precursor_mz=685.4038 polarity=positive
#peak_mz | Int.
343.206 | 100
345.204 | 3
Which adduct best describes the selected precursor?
[2M+H]+
exact_mass_neutral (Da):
342.1977
Deduce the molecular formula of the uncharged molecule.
C17H30N2O3S
Instrument:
Bruker timsTOF Pro 2
Energy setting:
20 eV
CCS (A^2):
256.8
